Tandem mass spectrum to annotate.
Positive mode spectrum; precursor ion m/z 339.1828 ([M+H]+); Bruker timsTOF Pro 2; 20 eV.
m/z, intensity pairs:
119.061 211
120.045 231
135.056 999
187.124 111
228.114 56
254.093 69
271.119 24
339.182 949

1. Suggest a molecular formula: C19H22N4O2
2. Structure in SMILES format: N(C(=O)c1cc2n(n1)CCC2)c1ccc(C(=O)NC2CCCC2)cc1
